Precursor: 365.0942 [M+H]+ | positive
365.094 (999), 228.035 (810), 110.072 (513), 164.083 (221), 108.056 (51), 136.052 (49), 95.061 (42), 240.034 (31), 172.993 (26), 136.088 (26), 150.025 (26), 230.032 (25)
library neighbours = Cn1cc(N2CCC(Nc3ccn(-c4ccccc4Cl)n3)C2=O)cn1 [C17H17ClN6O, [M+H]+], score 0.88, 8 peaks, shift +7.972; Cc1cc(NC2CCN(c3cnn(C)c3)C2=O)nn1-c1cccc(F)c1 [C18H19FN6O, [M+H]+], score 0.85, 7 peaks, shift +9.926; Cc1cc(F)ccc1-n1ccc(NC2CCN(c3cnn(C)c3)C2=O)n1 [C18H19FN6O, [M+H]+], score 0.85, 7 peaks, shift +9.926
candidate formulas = C11H22ClFN2O6S (-0.5 ppm), C17H18Cl2N4O (+3.2 ppm), C10H25N2O6PS2 (-6.2 ppm); 143 CHNOPSFCl formulas within 10 ppm
formula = C17H18Cl2N4O
precursor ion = C17H19Cl2N4O+
groups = lactam; tertiary amine; benzene ring; pyrazole; aryl chloride
smiles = Cn1cc(N2CCC(N3CCc4c(Cl)cc(Cl)cc4C3)C2=O)cn1
instrument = Bruker timsTOF Pro 2
collision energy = 20/40/60 eV combined
ccs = 188.3
